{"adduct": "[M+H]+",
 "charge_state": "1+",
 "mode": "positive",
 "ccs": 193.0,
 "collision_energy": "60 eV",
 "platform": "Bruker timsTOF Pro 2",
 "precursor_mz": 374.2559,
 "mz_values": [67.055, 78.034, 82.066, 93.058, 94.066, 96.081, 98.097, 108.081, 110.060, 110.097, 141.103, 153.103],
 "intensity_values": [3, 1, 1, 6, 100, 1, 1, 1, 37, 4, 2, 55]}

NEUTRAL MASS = 373.2478
PRECURSOR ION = C20H32N5O2+
FRAGMENTS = 153.103 C8H13N2O+, 110.060 C6H8NO+, 94.066 C6H8N+
FORMULA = C20H31N5O2
RDBE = 8
GROUPS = tertiary amine, urea, piperidine
SMILES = Cc1nc(CN2CCC(CNC(=O)N(C)Cc3cccn3C)CC2)oc1C
